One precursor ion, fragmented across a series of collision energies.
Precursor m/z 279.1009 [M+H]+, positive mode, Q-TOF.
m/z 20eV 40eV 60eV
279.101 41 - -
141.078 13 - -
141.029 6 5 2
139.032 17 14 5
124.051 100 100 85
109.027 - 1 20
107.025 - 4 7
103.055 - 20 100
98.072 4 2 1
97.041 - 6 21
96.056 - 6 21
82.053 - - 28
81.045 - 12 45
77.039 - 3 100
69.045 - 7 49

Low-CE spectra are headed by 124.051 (C5H6N3O+); high-CE spectra are headed by 103.055 (C8H7+).
1. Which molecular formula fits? C13H15ClN4O
2. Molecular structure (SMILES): CC(NC(=O)Nc1cnn(C)c1)c1cccc(Cl)c1
